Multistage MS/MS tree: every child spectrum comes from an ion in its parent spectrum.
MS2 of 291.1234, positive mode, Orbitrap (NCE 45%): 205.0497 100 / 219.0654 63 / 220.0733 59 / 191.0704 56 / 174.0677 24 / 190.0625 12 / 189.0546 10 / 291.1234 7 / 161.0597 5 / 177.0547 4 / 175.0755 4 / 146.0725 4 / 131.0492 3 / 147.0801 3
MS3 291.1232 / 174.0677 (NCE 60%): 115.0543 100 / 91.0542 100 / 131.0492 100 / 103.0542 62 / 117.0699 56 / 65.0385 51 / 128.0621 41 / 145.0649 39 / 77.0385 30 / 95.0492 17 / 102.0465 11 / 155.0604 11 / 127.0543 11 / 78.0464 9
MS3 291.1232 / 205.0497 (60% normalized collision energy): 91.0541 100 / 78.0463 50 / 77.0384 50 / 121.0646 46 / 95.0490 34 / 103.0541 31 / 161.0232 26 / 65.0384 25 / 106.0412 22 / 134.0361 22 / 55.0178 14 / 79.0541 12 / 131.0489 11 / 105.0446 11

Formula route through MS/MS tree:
C16H19O5+, minus C5H9O3 gives C11H10O2+
C16H19O5+, minus C5H10O gives C11H9O4+
Adduct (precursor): [M+H]+. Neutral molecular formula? C16H18O5. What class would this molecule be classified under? Coumarins and derivatives. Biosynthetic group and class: Shikimates and Phenylpropanoids / Coumarins / Simple coumarins. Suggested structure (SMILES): C=C(C)C(O)Cc1c(OC)cc2oc(=O)ccc2c1OC. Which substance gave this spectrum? (-)-Toddanol. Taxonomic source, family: Rutaceae.
